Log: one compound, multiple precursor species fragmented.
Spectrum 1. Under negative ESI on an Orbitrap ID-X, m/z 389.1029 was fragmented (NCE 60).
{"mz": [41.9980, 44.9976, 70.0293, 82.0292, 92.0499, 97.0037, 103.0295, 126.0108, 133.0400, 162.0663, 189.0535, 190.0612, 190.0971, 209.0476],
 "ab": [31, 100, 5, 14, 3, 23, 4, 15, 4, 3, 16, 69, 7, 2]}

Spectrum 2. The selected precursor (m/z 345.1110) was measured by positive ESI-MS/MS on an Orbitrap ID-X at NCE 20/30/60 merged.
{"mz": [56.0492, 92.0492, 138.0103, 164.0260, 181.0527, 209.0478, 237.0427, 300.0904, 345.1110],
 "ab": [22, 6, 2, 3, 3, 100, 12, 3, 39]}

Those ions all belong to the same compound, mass 344.1047 from 389.1029 as [M+HCOO]-, 344.1037 from 345.1110 as [M+H]+.
What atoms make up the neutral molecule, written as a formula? C17H17ClN4O2
MS2 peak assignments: from the [M+HCOO]- precursor, 133.0400 C7H5N2O-, 97.0037 C3HN2O2-, 82.0292 C4H4NO-, 70.0293 C3H4NO-, 41.9980 CNO-
Predicted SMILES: O=C(CN1CCN(c2cccc(Cl)c2)C1=O)NCc1cccnc1
